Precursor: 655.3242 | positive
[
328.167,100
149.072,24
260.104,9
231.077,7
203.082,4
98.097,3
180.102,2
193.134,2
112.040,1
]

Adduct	[2M+H]+
Formula	C18H21N3O3
Smiles	o1c(N(C)C(=O)C2CC(=O)N(C3CCCC3)C2)nc2ccccc12
Instrument	Bruker timsTOF Pro 2
Collision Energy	20/40/60 eV combined
Ccs	266.2
